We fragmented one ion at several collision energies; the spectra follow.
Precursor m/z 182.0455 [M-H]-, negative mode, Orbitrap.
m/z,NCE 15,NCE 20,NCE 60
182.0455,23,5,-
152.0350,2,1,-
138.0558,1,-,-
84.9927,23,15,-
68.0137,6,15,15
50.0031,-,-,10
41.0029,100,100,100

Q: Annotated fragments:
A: 68.0137 C3H2NO-; 50.0031 C3N-; 41.0029 C2HO-
Q: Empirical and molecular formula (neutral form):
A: C8H9NO4
Q: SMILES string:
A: CC1(c2nocc2C(=O)O)COC1
